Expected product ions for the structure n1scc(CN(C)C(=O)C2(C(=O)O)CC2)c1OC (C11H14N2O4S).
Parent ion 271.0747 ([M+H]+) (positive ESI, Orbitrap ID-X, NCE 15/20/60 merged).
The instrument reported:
* Mz 128.016 i 100
* Mz 101.005 i 10
* Mz 98.990 i 12
* Mz 98.006 i 4
* Mz 73.010 i 14
* Mz 72.003 i 3
* Mz 70.995 i 11
* Mz 44.979 i 12
